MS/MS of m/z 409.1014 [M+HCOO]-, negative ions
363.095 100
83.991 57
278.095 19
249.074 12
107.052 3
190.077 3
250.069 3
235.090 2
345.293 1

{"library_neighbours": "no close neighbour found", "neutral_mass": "364.1028", "formula": "C16H20N4O2S2", "smiles": "c1csc(CNC(=O)C2CCC(C(=O)NCc3nccs3)CC2)n1", "instrument": "Bruker timsTOF Pro 2", "collision_energy": "40 eV", "ccs": "199.5"}
